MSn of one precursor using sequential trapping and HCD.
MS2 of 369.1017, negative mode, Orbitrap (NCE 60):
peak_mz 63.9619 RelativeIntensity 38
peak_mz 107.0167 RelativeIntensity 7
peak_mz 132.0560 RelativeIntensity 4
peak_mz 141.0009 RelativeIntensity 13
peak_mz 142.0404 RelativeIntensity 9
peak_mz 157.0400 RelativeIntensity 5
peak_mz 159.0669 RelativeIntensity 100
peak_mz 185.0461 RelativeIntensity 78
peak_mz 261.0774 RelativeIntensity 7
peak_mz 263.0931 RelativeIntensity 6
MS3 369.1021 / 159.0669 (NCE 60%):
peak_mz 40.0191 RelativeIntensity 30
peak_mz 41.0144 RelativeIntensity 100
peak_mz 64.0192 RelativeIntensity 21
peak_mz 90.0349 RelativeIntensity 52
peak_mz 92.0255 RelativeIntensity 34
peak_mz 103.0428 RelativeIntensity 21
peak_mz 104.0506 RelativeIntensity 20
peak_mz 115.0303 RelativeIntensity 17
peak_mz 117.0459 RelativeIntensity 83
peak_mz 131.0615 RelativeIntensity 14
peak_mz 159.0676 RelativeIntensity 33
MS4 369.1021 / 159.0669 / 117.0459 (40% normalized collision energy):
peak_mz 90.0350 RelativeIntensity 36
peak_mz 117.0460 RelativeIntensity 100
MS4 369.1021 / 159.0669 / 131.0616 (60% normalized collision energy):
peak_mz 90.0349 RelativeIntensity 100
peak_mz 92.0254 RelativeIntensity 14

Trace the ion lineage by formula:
C18H17N4O3S-, minus C10H10O3S gives C8H7N4-, minus CH2N2 gives C7H5N2-
C18H17N4O3S-, minus C10H10O3S gives C8H7N4-, minus N2 gives C8H7N2-
adduct	[M-H]-
formula	C18H18N4O3S
smiles	CC(C)S(=O)(=O)c1ccccc1C(=O)Nc1cccc(-c2ncn[nH]2)c1
